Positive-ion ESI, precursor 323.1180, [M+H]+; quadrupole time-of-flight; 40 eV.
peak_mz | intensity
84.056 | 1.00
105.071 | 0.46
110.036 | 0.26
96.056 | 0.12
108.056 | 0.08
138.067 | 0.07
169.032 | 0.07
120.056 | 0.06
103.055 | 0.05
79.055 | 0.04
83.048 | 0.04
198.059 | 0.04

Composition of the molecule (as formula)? C14H18N4O3S
Compound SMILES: CCc1ccccc1S(=O)(=O)NCCC(=O)Nc1ncc[nH]1
